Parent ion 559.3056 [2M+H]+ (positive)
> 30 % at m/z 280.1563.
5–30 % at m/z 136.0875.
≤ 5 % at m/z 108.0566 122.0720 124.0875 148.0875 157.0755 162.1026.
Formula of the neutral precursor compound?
C16H17N5
Moieties:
aniline nitrogen, nitrile, benzene ring
Top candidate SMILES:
N#Cc1ccc(N2CCCN(c3cccnn3)CC2)cc1
Instrument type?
Bruker timsTOF Pro 2
CE:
stepped 20/40/60 eV
CCS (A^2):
219.9
